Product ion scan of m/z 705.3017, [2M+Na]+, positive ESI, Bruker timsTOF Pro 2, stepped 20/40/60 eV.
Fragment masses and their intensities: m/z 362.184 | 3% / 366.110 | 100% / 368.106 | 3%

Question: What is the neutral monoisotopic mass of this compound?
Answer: 341.1562
Question: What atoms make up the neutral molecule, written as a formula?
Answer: C19H23N3OS
